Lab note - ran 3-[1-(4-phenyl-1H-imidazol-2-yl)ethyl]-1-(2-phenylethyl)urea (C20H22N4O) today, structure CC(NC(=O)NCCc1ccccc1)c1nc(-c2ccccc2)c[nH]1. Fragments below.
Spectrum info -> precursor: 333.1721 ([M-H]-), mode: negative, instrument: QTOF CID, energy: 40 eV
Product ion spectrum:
186.104  100 C11H12N3-, 170.084  11 C11H10N2-, 170.073  3 C10H8N3-, 169.077  17 C11H9N2-, 143.062  14 C9H7N2-
